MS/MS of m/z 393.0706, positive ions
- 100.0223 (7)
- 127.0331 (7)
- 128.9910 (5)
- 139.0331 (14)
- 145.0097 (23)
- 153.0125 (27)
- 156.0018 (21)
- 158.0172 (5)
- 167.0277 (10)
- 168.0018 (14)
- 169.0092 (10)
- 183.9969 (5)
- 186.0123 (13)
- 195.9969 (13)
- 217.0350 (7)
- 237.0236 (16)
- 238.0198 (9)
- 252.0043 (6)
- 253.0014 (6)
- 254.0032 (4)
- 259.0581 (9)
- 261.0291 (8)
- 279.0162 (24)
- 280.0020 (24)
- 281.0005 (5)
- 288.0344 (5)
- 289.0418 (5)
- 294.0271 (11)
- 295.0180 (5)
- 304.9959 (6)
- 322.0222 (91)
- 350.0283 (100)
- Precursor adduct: [M+H]+
- Composition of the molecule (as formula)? C16H14ClFN6OS
- Structure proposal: CN1CCc2nc(NC(=O)c3cn(-c4cccc(Cl)c4F)nn3)sc2C1
- Instrument: Bruker timsTOF Pro 2
- Energy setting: 20/40/60 eV combined
- Collision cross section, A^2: 201.8
